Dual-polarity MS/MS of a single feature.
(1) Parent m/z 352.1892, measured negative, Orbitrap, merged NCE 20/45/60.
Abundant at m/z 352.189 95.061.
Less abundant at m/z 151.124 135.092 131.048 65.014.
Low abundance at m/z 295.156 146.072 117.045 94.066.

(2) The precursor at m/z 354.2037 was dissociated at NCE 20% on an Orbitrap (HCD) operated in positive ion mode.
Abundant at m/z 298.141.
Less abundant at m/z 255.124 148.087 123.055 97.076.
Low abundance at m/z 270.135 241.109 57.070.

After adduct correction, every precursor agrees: 353.1965 from 352.1892 as [M-H]-, 353.1964 from 354.2037 as [M+H]+.
FORMULA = C18H23N7O
FRAGMENTS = from the [M-H]- precursor, 151.124 C9H15N2-, 146.072 C8H8N3-, 135.092 C8H11N2-, 95.061 C5H7N2-, 94.066 C6H8N-
SMILES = CCc1c(C(=O)Nc2cccc(-c3nnnn3C)c2)cnn1C(C)(C)C
